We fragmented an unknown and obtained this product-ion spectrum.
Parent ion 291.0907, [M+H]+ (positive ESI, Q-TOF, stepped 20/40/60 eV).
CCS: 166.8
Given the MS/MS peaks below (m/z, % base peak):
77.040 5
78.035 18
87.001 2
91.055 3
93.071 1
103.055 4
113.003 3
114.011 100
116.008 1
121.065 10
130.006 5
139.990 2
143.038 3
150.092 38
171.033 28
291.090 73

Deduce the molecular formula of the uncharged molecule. C15H15ClN2O2. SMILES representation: CC(c1cccc(O)c1)N(C)C(=O)c1ccncc1Cl.
